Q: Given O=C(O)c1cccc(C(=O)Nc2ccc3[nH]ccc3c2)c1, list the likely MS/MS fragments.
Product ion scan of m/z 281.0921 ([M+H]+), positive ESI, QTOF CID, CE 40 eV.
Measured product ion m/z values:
(149.024,100%) C8H5O3+,(121.029,62%) C7H5O2+,(134.060,5%),(131.061,4%) C8H7N2+,(116.050,4%) C8H6N+,(93.034,3%) C6H5O+,(263.082,3%) C16H11N2O2+,(209.073,2%)
Ion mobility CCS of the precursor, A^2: 168.1
